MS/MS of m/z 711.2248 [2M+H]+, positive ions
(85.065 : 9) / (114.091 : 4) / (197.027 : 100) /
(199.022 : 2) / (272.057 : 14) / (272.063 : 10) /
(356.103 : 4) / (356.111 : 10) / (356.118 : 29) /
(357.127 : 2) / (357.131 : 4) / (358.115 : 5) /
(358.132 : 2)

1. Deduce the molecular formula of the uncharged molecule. C16H21NO6S
2. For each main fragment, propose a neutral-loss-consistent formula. 197.027 C9H9O3S+, 114.091 C6H12NO+, 85.065 C5H9O+
3. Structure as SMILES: Cc1ccc(S(C)(=O)=O)cc1C(=O)N(CC(=O)O)C1CCOCC1
4. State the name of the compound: 2-[1-(5-methanesulfonyl-2-methylphenyl)-N-(oxan-4-yl)formamido]acetic acid
5. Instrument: Bruker timsTOF Pro 2
6. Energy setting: 40 eV
7. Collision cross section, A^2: 249.3
